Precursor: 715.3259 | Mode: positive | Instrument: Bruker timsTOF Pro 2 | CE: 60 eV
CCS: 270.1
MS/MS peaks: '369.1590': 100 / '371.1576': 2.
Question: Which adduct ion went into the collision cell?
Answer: [2M+Na]+
Question: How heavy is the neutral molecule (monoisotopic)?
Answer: 346.1681
Question: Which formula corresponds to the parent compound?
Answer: C22H22N2O2
